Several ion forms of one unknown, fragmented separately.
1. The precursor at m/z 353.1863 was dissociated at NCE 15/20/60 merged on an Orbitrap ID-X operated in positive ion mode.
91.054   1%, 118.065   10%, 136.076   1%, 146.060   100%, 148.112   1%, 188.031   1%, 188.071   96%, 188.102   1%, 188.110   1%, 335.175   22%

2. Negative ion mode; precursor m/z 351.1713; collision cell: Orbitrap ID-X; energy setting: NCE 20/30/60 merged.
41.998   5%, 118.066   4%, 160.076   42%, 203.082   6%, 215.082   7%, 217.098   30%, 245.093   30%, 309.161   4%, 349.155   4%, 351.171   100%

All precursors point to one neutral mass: 352.1790 from 353.1863 as [M+H]+, 352.1786 from 351.1713 as [M-H]-.
Anyone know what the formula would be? C21H24N2O3. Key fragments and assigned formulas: from the [M-H]- precursor, 245.093 C13H13N2O3-, 217.098 C12H13N2O2-, 215.082 C12H11N2O2-, 203.082 C11H11N2O2-, 160.076 C10H10NO-. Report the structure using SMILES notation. CC(=O)N1CCc2cc(C(=O)NCC(O)c3cc(C)cc(C)c3)ccc21.
